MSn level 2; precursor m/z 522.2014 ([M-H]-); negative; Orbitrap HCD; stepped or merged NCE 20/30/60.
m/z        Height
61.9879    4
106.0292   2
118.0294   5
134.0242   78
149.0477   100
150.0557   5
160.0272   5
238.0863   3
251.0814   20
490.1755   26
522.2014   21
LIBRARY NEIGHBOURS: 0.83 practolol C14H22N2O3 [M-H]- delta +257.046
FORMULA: C31H29N3O5
NEUTRAL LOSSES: CH4O (methanol) to 490.1755
CLASS: Organoheterocyclic compounds > Diazanaphthalenes > Benzodiazines
SMILES: COc1ccc(C2Nc3cccc(O)c3C(=O)N2Cc2ccccc2)cc1COc1ccc(NC(C)=O)cc1
